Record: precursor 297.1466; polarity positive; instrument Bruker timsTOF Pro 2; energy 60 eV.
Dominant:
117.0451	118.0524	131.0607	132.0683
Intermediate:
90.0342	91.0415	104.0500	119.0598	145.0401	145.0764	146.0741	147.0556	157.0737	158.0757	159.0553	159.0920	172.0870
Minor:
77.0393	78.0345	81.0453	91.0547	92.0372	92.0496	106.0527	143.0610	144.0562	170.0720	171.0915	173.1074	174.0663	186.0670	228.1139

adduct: [M+H]+
formula: C15H16N6O
smiles: O=C(c1ccc2nccn2c1)N1CCCC1Cn1ccnn1
name: 1-{[(2S)-1-{imidazo[1,2-a]pyridine-6-carbonyl}pyrrolidin-2-yl]methyl}-1H-1,2,3-triazole
